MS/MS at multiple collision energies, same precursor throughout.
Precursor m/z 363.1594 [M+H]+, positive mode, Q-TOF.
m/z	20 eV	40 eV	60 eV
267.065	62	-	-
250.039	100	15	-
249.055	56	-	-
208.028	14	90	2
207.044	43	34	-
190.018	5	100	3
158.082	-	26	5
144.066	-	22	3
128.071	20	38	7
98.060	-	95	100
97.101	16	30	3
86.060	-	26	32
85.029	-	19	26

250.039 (C8H12NO6S+) dominates at low energy and 98.060 (C5H8NO+) at high energy.
{"formula": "C15H26N2O6S", "smiles": "CC1CCC(NS(=O)(=O)CC(=O)N2CCOC(CC(=O)O)C2)CC1"}
